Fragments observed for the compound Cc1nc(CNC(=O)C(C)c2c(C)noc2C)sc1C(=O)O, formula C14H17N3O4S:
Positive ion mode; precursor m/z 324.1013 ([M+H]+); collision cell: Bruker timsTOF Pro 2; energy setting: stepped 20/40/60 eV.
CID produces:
m/z (Th): 82.0657 124.0761 128.0165 155.0280 156.0118 173.0384 306.0908 324.1017
Int.: 67 100 2 7 34 18 37 47
ion: [C5H8N+] [C7H10NO+] [C5H6NOS+] [C6H7N2OS+] [C6H6NO2S+] - [C14H16N3O3S+] [C14H18N3O4S+]
CCS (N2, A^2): 177.3
